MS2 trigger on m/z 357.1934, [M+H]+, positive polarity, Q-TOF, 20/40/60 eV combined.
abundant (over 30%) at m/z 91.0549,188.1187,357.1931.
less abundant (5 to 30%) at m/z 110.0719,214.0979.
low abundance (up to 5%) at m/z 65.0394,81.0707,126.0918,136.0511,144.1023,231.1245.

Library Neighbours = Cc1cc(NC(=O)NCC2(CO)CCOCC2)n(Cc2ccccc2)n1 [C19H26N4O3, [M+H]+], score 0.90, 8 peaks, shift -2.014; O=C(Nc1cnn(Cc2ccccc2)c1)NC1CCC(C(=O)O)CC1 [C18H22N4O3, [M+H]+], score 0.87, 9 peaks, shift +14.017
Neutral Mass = 356.1848
Candidate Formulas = C14H27F3N4OS (+1.0 ppm), C11H29ClN8OS (-3.5 ppm), C19H24N4O3 (+3.6 ppm), C18H29ClF4 (-9.2 ppm); 49 CHNOPSFCl formulas within 10 ppm
Formula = C19H24N4O3
Fragments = 231.1245 C12H15N4O+, 214.0979 C12H12N3O+, 188.1187 C11H14N3+, 110.0719 C5H8N3+, 91.0549 C7H7+
Diagnostic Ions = 91.0549 = benzyl/tropylium
Rdbe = 10
Groups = carboxylic acid; urea; benzene ring; pyrazole
Smiles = Cc1cc(NC(=O)NC2CCC(C(=O)O)CC2)n(Cc2ccccc2)n1
